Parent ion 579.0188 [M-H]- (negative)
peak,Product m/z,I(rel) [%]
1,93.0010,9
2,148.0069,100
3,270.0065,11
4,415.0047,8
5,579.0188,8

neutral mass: 580.0250
candidate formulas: C19H20ClF3O13S (-0.8 ppm), C18H12F4N6O10S (-1.9 ppm), C23H18Cl2F4N2O5S (+1.9 ppm), C31H17Cl2F3O2S (-3.0 ppm), C26H15Cl2FN6O3S (-4.6 ppm); 490 CHNOPSFCl formulas within 5 ppm
formula: C23H18Cl2F4N2O5S
fragments: 148.0069 C4H6NO3S-, 93.0010 C2H5O2S-
smiles: CS(=O)(=O)CC(=O)N1CC2(C1)OCc1cc(C3=NOC(c4cc(Cl)c(F)c(Cl)c4)(C(F)(F)F)C3)ccc12
name: Sarolaner
instrument: Orbitrap ID-X
collision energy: NCE 30%
